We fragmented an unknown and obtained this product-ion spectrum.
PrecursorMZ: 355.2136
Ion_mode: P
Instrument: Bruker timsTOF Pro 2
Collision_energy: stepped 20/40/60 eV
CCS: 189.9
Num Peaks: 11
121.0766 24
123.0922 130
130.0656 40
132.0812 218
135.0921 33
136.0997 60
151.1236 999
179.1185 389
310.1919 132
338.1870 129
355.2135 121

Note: [M+H]+ assumed; M = 355.2136 - 1.0073 = 354.2063 Da.
For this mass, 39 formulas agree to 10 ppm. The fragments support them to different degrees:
C17H27FN4O3 -1.1 ppm, 88%
C20H26N4O2 +2.1 ppm, 100%
C18H31N2O3P -2.6 ppm, 88%
C15H27ClN8 +4.5 ppm, 94%
C13H23FN10O +6.5 ppm, 100%
Parsimony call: C20H26N4O2 (+2.1 ppm, RDBE 10) beats C13H23FN10O, which covers the fragments equally but needs more heteroatom kinds.
Explaining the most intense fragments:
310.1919 C19H24N3O+, loss of formamide (or NH3 + CO) (CH3NO)
179.1185 C10H15N2O+, loss of C10H12N2O
151.1236 C9H15N2+, loss of C11H12N2O2
132.0812 C9H10N+, loss of C11H17N3O2
123.0922 C7H11N2+, loss of C13H16N2O2
Portions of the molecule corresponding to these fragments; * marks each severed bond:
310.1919 *C1Cc2ccccc2CN1C(=O)Cc1c(CC)nn(C)c1CC
179.1185 *C(=O)Cc1c(CC)nn(C)c1CC
151.1236 *Cc1c(CC)nn(C)c1CC
132.0812 *C1Cc2ccccc2CN1*
Annotation: CCc1nn(C)c(CC)c1CC(=O)N1Cc2ccccc2CC1C(N)=O, C20H26N4O2
